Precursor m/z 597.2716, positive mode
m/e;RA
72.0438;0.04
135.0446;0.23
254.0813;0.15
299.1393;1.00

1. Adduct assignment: [2M+H]+
2. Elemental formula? C17H18N2O3
3. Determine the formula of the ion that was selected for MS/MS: C34H37N4O6+
4. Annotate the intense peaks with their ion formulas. 299.1393 C17H19N2O3+; 254.0813 C15H12NO3+; 135.0446 C8H7O2+; 72.0438 C3H6NO+
5. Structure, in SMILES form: COc1ccc(C(=O)Nc2ccc(C(=O)N(C)C)cc2)cc1
6. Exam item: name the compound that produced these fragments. N-[4-(dimethylcarbamoyl)phenyl]-4-methoxybenzamide
7. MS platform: Bruker timsTOF Pro 2
8. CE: stepped 20/40/60 eV
9. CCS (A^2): 247.8
